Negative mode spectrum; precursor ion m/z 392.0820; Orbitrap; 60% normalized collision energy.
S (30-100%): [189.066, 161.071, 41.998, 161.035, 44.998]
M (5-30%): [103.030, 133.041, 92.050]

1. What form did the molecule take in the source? [M+HCOO]-
2. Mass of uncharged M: 347.0837
3. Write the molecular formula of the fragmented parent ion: C18H16ClFN3O4-
4. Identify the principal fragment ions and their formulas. 189.066 C10H9N2O2-; 133.041 C7H5N2O-; 41.998 CNO-
5. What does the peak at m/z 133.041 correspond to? C7H5N2O-
6. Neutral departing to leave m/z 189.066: C8H7ClFNO2
7. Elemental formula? C17H15ClFN3O2
8. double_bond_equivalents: 11
9. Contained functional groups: amide, lactam, benzene ring, pyridine, aryl fluoride, aryl chloride
10. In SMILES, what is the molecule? O=C(NCc1cccnc1)C1CC(=O)N(c2ccc(Cl)c(F)c2)C1
11. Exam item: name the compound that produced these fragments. EiM08-09420
